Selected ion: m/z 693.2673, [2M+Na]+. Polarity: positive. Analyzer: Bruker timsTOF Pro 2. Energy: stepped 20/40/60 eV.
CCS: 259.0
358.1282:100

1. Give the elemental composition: C18H17N5O2
2. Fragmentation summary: 358.1282 C18H17N5NaO2+
